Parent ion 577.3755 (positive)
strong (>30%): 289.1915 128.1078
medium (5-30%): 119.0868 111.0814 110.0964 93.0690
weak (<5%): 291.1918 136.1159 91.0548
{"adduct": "[2M+H]+", "formula": "C17H24N2O2", "diagnostic_ions": "91.0548 = benzyl/tropylium", "smiles": "C12CCC(CC1CNC(=O)NCc1ccccc1CC)O2", "instrument": "Bruker timsTOF Pro 2", "collision_energy": "20/40/60 eV combined", "ccs": "247.3"}
